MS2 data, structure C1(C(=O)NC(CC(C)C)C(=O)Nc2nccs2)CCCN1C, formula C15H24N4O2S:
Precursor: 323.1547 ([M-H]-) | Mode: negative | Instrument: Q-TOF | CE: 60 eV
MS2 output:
99.0017:100 97.9939:15 82.0409:8 108.0195:5 178.0996:4 70.9830:3 71.9902:3 65.0135:3 154.0964:2 122.0351:2 82.0663:2
